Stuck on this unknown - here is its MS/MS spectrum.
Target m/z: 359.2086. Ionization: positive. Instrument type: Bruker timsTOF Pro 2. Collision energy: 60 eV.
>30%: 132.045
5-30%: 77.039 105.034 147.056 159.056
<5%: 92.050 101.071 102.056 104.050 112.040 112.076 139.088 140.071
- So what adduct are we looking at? [M+H]+
- Assign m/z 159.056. C9H7N2O+
- Anyone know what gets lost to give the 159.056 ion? C10H20N2O2
- Identify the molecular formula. C19H26N4O3
- Number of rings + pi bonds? 9
- What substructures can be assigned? amide; benzene ring
- What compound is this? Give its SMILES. CCN(CC(=O)NC(C)(C)C)C(=O)CCn1ncc(=O)c2ccccc21
